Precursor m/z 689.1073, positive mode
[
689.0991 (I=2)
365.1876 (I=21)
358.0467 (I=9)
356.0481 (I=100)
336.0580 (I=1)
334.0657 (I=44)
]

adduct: [2M+Na]+
formula: C15H12FN3O3S
precursor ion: C30H24F2N6NaO6S2+
instrument: Bruker timsTOF Pro 2
collision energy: 20 eV
ccs: 248.5
